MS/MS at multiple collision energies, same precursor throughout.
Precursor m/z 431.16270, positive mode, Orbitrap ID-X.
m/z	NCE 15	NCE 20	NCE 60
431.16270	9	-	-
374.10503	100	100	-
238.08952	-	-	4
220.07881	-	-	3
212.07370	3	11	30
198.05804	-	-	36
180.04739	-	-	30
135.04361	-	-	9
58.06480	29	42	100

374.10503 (C19H20NO5S+) dominates at low energy and 58.06480 (C3H8N+) at high energy.
What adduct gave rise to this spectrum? [M+H]+
Main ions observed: 374.10503 C19H20NO5S+, 212.07370 C10H14NO2S+, 198.05804 C9H12NO2S+, 180.04739 C9H10NOS+, 58.06480 C3H8N+
Provide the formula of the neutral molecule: C22H26N2O5S
Top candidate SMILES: COC(=O)c1c(NC(=O)Cc2ccc3c(c2)OCO3)sc2c1CC(C)(C)NC2(C)C
